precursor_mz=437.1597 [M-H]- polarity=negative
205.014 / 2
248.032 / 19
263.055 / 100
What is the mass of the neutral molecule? 438.1679
Possible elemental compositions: C19H27FN6OS2 (-0.5 ppm), C24H21F3N4O (+0.5 ppm), C25H26O7 (-2.0 ppm), C21H23ClN8O (-3.1 ppm), C18H32ClFN4OS2 (-4.6 ppm); 109 CHNOPSFCl formulas within 5 ppm
From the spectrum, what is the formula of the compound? C25H26O7
Major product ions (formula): 248.032 C12H8O6-
So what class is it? Fatty acid esters
NP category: Shikimates and Phenylpropanoids > Lignans > Neolignans
State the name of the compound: 2-O-methylbutyrolactone I
Structure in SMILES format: C1(=O)OC(Cc2ccc(O)c(CC=C(C)C)c2)(C(=O)OC)C(c2ccc(O)cc2)=C1OC
Instrument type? Orbitrap ID-X
Which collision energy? 20% (normalized)
